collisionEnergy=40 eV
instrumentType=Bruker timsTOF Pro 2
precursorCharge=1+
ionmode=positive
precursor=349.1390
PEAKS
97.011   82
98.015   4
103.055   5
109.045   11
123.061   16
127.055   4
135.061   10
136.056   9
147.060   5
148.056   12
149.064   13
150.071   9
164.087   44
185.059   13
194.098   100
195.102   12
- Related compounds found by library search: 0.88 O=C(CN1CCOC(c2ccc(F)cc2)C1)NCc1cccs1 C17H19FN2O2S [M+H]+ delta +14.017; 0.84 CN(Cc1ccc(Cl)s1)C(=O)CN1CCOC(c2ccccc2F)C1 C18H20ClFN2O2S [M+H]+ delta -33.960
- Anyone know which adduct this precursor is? [M+H]+
- Possible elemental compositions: C13H17ClN10 (-2.6 ppm), C18H21FN2O2S (+2.7 ppm), C18H16N6O2 (-5.0 ppm), C17H29ClOS2 (-8.9 ppm); 84 CHNOPSFCl formulas within 10 ppm
- Molecular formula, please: C18H21FN2O2S
- Which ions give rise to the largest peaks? 194.098 C11H13FNO+, 185.059 C12H9O2+, 164.087 C10H11FN+, 148.056 C9H7FN+, 123.061 C8H8F+
- What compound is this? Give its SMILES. CN(Cc1ccsc1)C(=O)CN1CCOC(c2ccc(F)cc2)C1
